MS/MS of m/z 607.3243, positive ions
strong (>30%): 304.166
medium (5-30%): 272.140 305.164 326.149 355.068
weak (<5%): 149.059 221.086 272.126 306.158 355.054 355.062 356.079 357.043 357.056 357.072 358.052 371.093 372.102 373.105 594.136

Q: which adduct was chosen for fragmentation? [2M+H]+
Assigned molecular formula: C16H21N3O3
Assigned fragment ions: 304.166 C16H22N3O3+; 272.140 C15H18N3O2+; 272.126 C16H18NO3+
In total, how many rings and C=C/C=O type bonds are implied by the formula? 8
Suggested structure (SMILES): COCc1ccccc1C(=O)N1CCC2C(C1)NC(=O)N2C
Instrument: Bruker timsTOF Pro 2
Which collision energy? 20 eV
Collision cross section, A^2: 232.7
